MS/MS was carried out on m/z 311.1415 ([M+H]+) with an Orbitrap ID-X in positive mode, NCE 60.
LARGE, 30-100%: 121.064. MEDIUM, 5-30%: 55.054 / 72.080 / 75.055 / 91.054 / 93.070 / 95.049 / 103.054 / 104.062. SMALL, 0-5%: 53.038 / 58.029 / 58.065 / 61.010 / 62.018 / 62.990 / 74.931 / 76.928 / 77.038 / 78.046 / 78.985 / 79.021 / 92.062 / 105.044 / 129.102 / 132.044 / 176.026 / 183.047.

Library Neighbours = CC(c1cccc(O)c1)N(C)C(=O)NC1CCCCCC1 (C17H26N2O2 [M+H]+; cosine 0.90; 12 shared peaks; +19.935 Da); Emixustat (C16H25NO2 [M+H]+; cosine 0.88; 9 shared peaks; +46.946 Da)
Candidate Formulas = C16H15FN6 (0.0 ppm), C13H24FO5P (-1.0 ppm), C14H24ClFO4 (-1.6 ppm), C15H22N2O3S (-2.9 ppm), C12H24Cl2N4O (+4.9 ppm); 18 CHNOPSFCl formulas within 5 ppm
Formula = C15H22N2O3S
Groups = sulfone; urea; benzene ring
Smiles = CC(c1ccc(S(C)(=O)=O)cc1)N(C)C(=O)NC1CCC1
